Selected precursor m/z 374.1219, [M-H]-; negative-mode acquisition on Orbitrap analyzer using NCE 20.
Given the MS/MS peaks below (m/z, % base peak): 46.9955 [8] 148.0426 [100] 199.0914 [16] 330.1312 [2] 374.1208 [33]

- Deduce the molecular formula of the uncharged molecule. C20H22FNO3S
- Detected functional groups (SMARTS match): carboxylic acid, amide, thioether, benzene ring, aryl fluoride
- Suggested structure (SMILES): CSCCC(NC(=O)C(C)c1ccc(-c2ccccc2)c(F)c1)C(=O)O
- Exam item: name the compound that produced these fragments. Flurbiprofen L-methionine
